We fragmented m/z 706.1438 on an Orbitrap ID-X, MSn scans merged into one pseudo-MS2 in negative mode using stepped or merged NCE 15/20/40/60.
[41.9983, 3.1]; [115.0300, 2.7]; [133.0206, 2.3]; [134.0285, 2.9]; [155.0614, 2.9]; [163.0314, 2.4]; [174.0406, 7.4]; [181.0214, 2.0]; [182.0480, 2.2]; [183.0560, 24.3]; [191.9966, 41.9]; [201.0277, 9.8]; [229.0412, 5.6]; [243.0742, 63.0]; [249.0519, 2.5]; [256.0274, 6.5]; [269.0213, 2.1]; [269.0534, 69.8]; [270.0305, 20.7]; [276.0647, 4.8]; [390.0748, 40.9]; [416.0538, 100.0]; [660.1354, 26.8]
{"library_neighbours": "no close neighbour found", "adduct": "[M+HCOO]-", "formula": "C32H23ClF3N7O4", "fragments": "660.1354 C32H22ClF3N7O4-; 191.9966 C8H3ClN3O-; 183.0560 C11H7N2O-; 41.9983 CNO-", "neutral_losses": "CH2O2 (formic acid from the adduct) to 660.1354", "smiles": "O=C(Nc1cccc(-c2nc(-c3ccc(NC(=O)c4cccnc4)cc3Cl)no2)c1)Nc1ccc(NC(=O)C2CC2)c(C(F)(F)F)c1", "name": "EGFR-IN-8"}
